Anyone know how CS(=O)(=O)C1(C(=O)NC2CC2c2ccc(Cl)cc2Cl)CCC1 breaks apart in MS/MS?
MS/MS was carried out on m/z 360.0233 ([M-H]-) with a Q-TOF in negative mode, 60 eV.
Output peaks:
63.963[32] [O2S-]  78.987[100] [CH3O2S-]
105.002[5] [C3H5O2S-]  118.008[10]
133.032[6] [C5H9O2S-]
